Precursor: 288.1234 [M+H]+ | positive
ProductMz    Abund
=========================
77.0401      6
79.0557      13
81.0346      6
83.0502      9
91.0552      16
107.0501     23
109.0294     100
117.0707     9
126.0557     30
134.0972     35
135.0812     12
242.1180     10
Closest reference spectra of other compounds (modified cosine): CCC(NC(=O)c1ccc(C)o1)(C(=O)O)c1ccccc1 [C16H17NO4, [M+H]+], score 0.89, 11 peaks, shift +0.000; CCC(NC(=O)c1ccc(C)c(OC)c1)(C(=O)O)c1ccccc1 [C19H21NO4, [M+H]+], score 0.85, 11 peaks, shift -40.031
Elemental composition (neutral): C16H17NO4
Structural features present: carboxylic acid; amide; benzene ring; furan
Please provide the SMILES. O=C(O)C(CC)(NC(=O)c1coc(C)c1)c1ccccc1
Which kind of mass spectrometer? Bruker timsTOF Pro 2
CE: 20/40/60 eV combined
Collision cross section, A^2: 163.8
